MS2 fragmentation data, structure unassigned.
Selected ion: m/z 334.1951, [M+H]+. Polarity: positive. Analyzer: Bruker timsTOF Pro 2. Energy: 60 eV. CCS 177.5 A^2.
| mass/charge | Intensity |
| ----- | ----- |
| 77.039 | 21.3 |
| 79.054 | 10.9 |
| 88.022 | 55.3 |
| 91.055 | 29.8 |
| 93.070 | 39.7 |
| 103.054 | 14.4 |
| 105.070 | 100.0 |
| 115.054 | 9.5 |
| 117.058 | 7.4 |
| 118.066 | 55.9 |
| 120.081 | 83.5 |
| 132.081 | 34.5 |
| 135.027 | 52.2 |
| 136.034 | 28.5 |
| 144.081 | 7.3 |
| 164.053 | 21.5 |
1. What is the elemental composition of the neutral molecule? C18H27N3OS
2. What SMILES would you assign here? CC1CCCCN1Cc1ccccc1CNC(=O)C1CSCN1
